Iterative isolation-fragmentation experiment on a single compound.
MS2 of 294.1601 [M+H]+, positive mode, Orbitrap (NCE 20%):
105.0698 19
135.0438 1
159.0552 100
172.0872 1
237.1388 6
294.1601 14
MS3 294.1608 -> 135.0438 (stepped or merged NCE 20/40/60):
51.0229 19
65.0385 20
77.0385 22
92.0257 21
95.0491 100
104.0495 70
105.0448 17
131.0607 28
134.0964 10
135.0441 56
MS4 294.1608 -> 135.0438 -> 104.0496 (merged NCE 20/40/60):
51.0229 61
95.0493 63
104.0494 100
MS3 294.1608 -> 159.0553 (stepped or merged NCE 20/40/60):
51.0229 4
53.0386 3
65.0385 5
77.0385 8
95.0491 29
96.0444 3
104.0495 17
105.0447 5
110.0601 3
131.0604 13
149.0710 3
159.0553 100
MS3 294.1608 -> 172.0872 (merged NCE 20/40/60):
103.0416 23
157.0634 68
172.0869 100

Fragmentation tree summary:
C18H20N3O+ -(C9H13N)-> C9H7N2O+
C18H20N3O+ -(C8H10O)-> C10H10N3+
Which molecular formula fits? C18H19N3O. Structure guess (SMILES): Cc1cccc(CN(C)C(=O)c2cnn3ccc(C)cc23)c1.
